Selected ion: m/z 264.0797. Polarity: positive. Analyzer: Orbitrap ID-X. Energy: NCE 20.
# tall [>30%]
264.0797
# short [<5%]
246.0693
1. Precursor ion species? [M+H]+
2. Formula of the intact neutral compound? C12H13N3O2S
3. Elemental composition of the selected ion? C12H14N3O2S+
4. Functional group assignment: carboxylic acid; piperidine; thiophene; pyrimidine
5. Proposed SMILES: OC(=O)C1CCCN(c2ncnc3sccc23)C1
